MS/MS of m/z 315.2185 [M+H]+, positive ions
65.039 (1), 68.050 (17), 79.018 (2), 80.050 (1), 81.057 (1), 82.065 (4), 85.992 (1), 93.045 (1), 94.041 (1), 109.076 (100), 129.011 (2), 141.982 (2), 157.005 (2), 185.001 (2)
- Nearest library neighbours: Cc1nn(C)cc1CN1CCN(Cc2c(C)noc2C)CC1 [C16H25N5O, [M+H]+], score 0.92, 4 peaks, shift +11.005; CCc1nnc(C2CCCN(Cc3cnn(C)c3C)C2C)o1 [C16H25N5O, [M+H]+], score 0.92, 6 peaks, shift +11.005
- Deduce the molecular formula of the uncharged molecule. C18H26N4O
- Sum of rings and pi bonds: 8
- Inferred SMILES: CCOc1ccccc1N1CCN(Cc2cn(C)nc2C)CC1
- Which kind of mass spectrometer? Bruker timsTOF Pro 2
- CE: 60 eV
- CCS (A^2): 181.2
